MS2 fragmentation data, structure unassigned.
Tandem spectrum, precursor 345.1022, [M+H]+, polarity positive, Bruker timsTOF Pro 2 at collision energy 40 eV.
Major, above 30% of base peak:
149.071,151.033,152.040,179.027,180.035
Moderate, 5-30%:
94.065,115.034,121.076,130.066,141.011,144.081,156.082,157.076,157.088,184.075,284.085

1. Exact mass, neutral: 344.0943
2. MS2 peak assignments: 180.035 C8H8N2OS+; 179.027 C8H7N2OS+; 152.040 C7H8N2S+; 151.033 C7H7N2S+; 149.071 C8H9N2O+; 130.066 C9H8N+; 121.076 C7H9N2+; 94.065 C6H8N+
3. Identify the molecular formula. C16H16N4O3S
4. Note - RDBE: 11
5. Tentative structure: Cc1ccc([N+](=O)[O-])c(C)c1NCc1cc(=O)n2c(C)csc2n1
